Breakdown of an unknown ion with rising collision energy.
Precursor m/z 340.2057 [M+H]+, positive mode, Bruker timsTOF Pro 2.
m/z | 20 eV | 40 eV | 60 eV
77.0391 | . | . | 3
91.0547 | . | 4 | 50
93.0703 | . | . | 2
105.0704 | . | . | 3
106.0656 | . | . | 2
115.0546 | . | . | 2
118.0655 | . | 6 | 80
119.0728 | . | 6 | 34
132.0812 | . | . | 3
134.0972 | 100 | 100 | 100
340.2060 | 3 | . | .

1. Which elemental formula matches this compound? C17H29N3O2S
2. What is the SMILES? c1(N(C)C)ccccc1CN1CCC(NS(=O)(=O)CCC)CC1
3. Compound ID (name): N-(1-{[2-(dimethylamino)phenyl]methyl}piperidin-4-yl)propane-1-sulfonamide
